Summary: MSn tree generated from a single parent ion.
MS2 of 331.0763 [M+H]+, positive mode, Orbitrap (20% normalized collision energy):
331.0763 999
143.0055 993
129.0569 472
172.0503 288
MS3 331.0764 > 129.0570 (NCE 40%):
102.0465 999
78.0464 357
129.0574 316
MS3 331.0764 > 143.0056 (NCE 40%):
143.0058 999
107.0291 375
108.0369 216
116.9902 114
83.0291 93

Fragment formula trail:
C16H13ClFN4O+ -(C9H8N4O)-> C7H5ClF+
1. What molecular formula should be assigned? C16H12ClFN4O
2. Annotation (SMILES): O=C(NCc1ccc(F)c(Cl)c1)c1ccc(-n2cccn2)nc1
